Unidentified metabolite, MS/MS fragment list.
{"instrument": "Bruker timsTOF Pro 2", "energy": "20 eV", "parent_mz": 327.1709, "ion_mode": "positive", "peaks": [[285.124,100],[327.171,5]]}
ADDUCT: [M+H]+
NEUTRAL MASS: 326.1630
PRECURSOR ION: C19H23N2O3+
FRAGMENTS: 285.124 C16H17N2O3+
NEUTRAL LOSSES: C3H6 (propene) to 285.124
FORMULA: C19H22N2O3
RDBE: 10
GROUPS: amide; methoxy; benzene ring; pyridine
SMILES: COc1ccc2c(c1)CCCN2C(=O)c1ccc(OC(C)C)nc1
